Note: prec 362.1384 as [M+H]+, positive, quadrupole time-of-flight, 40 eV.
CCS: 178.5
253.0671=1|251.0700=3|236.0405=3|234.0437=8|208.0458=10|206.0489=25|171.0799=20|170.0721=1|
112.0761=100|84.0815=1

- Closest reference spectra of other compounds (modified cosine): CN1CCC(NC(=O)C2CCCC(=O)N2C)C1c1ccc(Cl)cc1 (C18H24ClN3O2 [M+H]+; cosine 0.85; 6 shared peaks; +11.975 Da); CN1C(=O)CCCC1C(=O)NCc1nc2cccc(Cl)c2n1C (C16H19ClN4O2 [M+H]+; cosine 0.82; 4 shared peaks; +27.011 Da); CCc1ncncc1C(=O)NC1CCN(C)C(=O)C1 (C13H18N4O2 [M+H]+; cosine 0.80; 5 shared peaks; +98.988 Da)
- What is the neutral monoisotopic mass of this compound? 361.1306
- Give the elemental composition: C17H20ClN5O2
- Top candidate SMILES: Cc1cc(C)n(-c2ccc(Cl)c(C(=O)NC3CCN(C)C(=O)C3)n2)n1
- What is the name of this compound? 3-chloro-6-(3,5-dimethyl-1H-pyrazol-1-yl)-N-(1-methyl-2-oxopiperidin-4-yl)pyridine-2-carboxamide
